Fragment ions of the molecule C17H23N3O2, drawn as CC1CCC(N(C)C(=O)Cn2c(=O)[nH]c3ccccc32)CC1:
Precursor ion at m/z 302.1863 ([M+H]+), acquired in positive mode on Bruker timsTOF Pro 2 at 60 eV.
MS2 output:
92.0499	10
119.0609	100
147.0560	39
Collision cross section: 173.8
